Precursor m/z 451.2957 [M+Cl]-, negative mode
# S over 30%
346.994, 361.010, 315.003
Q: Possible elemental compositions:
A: C23H40N6O (-0.1 ppm), C28H42F2 (+2.0 ppm), C22H44N2O5 (+3.1 ppm), C21H45N4O2P (-4.1 ppm), C25H49ClS (+4.7 ppm); 10 CHNOPSFCl formulas within 5 ppm
Q: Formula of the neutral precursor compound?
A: C23H40N6O
Q: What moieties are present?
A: amide; tertiary amine; piperidine; piperazine; pyrimidine
Q: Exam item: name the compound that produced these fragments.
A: 1-(4-BUTYLPIPERAZIN-1-YL)-3-{1-[6-(PROPYLAMINO)PYRIMIDIN-4-YL]PIPERIDIN-4-YL}PROPAN-1-ONE
Q: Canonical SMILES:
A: CCCCN1CCN(C(=O)CCC2CCN(c3cc(NCCC)ncn3)CC2)CC1
Q: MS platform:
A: Orbitrap ID-X
Q: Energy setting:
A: merged NCE 20/30/60
